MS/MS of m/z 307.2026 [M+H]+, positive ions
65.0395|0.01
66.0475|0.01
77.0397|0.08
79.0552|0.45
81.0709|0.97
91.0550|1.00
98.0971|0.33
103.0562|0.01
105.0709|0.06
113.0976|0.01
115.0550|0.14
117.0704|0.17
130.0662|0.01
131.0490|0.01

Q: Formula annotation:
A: C17H26N2O3
Q: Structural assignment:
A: c1ccccc1CC(CO)NC(=O)NC1CCCCC1OC
Q: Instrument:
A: Bruker timsTOF Pro 2
Q: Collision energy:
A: 60 eV
Q: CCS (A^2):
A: 170.8
